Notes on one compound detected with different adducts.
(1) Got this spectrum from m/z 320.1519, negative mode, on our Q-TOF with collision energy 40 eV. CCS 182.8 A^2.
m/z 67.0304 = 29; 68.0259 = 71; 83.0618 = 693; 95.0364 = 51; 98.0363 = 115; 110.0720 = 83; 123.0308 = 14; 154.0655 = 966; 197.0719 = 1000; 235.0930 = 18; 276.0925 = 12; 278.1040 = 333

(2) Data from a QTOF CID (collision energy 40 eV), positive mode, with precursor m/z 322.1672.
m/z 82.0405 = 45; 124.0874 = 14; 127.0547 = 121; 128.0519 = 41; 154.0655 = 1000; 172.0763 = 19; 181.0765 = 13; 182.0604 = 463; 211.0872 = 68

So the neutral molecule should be 321.1592 from 320.1519 as [M-H]-; 321.1599 from 322.1672 as [M+H]+.
Predicted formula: C18H19N5O
Can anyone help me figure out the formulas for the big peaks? from the [M+H]+ precursor, 211.0872 C13H11N2O+; 182.0604 C12H8NO+; 154.0655 C11H8N+; 82.0405 C3H4N3+
Predicted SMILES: CC(C)n1ncnc1CNC(=O)c1cncc(-c2ccccc2)c1
Compound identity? 5-phenyl-N-{[1-(propan-2-yl)-1H-1,2,4-triazol-5-yl]methyl}pyridine-3-carboxamide
